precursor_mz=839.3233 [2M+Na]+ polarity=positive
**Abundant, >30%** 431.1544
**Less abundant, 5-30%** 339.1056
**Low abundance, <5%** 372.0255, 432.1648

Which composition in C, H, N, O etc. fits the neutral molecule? C21H23F3N2O3
Ring/double-bond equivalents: 10
Instrument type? Bruker timsTOF Pro 2
CE: 60 eV
CCS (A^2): 264.7
